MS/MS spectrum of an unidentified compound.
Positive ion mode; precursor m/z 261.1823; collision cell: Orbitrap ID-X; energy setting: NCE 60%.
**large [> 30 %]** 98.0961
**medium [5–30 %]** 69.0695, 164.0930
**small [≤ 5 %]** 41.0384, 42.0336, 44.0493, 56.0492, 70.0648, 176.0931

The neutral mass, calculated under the [M+H]+ assumption, is 261.1823 - 1.0073 = 260.1750 Da.
Q: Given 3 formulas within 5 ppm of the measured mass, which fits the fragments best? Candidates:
C13H20N6 +0.3 ppm, 100%
C15H23F3 -0.6 ppm, 5%
C10H21FN6O -4.1 ppm, 92%
Top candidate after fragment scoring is C13H20N6 at +0.3 ppm with RDBE 7.
Main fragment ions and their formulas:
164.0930 C7H10N5+, loss of C6H11N
98.0961 C6H12N+, loss of C7H9N5
69.0695 C5H9+, loss of C8H12N6
56.0492 C3H6N+, loss of C10H15N5
44.0493 C2H6N+, loss of C11H15N5
Fragment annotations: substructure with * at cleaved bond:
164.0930 *N(C)c1ncnc2c1cnn2C
98.0961 *CC1CCNCC1
We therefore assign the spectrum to c12ncnc(N(C)CC3CCNCC3)c1cnn2C, a compound of formula C13H20N6.
